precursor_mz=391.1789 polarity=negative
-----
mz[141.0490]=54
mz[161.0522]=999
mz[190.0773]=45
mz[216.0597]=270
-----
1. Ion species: [M+HCOO]-
2. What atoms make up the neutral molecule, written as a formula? C18H23FN4O2
3. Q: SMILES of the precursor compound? COC1CCCCC1NC(=O)NCc1ccc(-n2ccnc2)c(F)c1
4. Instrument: Bruker timsTOF Pro 2
5. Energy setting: 40 eV
6. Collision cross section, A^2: 200.0
